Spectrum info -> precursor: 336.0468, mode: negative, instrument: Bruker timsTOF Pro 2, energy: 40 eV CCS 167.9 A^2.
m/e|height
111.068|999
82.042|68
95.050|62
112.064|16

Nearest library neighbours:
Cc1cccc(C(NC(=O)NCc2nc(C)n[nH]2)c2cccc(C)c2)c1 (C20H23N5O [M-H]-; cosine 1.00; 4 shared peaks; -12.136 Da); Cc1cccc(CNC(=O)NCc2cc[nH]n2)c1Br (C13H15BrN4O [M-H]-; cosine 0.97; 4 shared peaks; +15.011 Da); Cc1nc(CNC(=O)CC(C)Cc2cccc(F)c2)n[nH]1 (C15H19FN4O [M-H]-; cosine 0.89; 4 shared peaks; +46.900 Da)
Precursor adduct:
[M-H]-
What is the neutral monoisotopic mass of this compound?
337.0538
Composition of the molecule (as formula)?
C13H16BrN5O
2D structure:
Cc1ccc(Br)c(CNC(=O)NCc2nc(C)n[nH]2)c1
